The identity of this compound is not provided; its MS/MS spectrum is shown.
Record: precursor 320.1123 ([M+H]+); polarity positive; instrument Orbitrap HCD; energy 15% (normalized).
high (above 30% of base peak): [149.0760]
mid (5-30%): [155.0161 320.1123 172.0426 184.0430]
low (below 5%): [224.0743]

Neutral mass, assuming [M+H]+: 320.1123 - 1.0073 = 319.1050 Da.
Mass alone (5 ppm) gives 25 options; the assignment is C17H18FNO2S, error +2.5 ppm, RDBE 9.
Formulas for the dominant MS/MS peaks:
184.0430 C8H10NO2S+, loss of C9H9F
172.0426 C7H10NO2S+, loss of C10H9F
155.0161 C7H7O2S+, loss of C10H12FN
149.0760 C10H10F+, loss of C7H9NO2S
Assign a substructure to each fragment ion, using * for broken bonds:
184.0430 *CN(*)S(=O)(=O)c1ccc(C)cc1
172.0426 *N(*)S(=O)(=O)c1ccc(C)cc1
155.0161 *S(=O)(=O)c1ccc(C)cc1
149.0760 *CCCC(*)c1ccc(F)cc1
Compound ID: Ro 67-7476; molecular formula C17H18FNO2S; SMILES Cc1ccc(S(=O)(=O)N2CCCC2c2ccc(F)cc2)cc1
